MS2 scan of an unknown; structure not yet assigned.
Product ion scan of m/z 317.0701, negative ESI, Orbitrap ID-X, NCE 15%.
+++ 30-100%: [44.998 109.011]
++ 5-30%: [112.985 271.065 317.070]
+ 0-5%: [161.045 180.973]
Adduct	[M+HCOO]-
Formula	C12H16O5S
Name	Phenyl beta-D-thiogalactopyranoside
Smiles	OCC1OC(Sc2ccccc2)C(O)C(O)C1O
